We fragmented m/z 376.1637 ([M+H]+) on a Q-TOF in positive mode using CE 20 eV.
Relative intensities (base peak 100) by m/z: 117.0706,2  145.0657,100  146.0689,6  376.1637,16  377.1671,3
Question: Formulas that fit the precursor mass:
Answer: C20H20F3N3O (+1.5 ppm), C16H27FN3O2PS (+5.0 ppm), C15H29ClF2NO3P (+6.0 ppm); 83 CHNOPSFCl formulas within 10 ppm
Question: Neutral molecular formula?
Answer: C20H20F3N3O
Question: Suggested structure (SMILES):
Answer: O=C(c1cccc2c1CCC2)N1CCN(c2ccc(C(F)(F)F)cn2)CC1
